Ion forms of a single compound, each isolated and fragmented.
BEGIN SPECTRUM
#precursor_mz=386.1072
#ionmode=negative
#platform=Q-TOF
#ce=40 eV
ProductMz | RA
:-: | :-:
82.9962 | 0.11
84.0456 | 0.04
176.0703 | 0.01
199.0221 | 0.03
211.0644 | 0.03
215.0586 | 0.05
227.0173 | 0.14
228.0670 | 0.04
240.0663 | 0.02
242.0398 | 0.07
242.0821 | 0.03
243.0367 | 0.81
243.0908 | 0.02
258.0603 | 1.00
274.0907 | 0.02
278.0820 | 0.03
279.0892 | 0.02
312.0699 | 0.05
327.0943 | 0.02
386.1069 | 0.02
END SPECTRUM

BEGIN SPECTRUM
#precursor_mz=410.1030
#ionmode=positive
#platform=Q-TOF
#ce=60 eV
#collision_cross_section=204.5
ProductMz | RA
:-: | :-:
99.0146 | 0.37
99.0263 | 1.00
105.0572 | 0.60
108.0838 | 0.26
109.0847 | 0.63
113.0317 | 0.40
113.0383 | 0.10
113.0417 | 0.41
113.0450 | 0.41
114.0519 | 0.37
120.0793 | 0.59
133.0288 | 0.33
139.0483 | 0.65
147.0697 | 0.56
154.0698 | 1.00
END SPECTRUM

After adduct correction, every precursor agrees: 387.1145 from 386.1072 as [M-H]-; 387.1138 from 410.1030 as [M+Na]+.
1. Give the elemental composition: C20H21NO5S
2. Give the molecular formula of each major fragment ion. from the [M+Na]+ precursor, 133.0288 C8H5O2+, 120.0793 C6H11NNa+, 113.0383 C9H5+, 113.0317 C5H7NS+, 99.0263 C5H7S+
3. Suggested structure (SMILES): COc1cc2c(cc1OC)C(c1cccs1)N(C(=O)C1CC1C(=O)O)CC2
